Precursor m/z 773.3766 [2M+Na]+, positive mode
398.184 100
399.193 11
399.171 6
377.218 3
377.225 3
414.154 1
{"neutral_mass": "375.1947", "formula": "C23H25N3O2", "fragments": "398.184 C23H25N3NaO2+", "instrument": "Bruker timsTOF Pro 2", "collision_energy": "20 eV", "ccs": "275.9"}
